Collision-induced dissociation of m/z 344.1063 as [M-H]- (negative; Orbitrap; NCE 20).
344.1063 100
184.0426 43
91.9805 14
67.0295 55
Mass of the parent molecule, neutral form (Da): 345.1147. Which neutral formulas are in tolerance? C18H12FN7 (-0.7 ppm), C17H22ClF2NS (+1.8 ppm), C17H19N3O3S (-3.3 ppm); 36 CHNOPSFCl formulas within 5 ppm. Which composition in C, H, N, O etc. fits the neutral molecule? C17H19N3O3S. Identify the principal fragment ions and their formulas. 91.9805 CH2NO2S-, 67.0295 C3H3N2-. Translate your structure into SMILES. Cc1cccc(CS(=O)(=O)NCC(c2ccco2)n2cccn2)c1.
